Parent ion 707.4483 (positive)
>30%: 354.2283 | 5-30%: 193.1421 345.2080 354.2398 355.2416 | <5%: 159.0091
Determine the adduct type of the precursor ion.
[2M+H]+
What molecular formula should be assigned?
C20H27N5O
Annotated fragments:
354.2283 C20H28N5O+
Which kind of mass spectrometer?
Bruker timsTOF Pro 2
Which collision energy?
20 eV
CCS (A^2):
258.5
